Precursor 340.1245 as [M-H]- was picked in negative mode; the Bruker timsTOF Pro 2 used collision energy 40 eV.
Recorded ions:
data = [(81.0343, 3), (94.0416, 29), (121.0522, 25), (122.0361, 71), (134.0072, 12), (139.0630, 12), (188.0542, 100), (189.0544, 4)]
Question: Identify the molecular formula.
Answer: C17H19N5OS
Question: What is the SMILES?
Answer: O=C(CCc1nnc[nH]1)N1CCCC(c2nc3ccccc3s2)C1
